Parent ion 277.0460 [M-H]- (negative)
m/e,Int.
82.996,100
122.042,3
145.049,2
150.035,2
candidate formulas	C8H14F3O5P (+0.7 ppm), C13H11FN2O2S (+2.7 ppm), C9H11FN2O7 (-6.3 ppm); 48 CHNOPSFCl formulas within 10 ppm
formula	C13H11FN2O2S
name	2-(4-fluorophenyl)-2-[(thiophen-3-yl)formamido]acetamide
smiles	NC(=O)C(NC(=O)c1ccsc1)c1ccc(F)cc1
instrument	Bruker timsTOF Pro 2
collision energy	40 eV
ccs	161.2
